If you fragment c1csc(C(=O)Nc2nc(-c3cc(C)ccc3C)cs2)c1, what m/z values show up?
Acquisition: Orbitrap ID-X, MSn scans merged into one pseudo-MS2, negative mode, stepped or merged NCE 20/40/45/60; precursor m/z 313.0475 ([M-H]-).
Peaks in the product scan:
{"ions": [[56.980,7],[82.996,100,"C4H3S-"],[107.992,4,"C5H2NS-"],[146.020,4],[150.997,97],[160.035,11],[161.043,46],[313.048,42,"C16H13N2OS2-"]]}
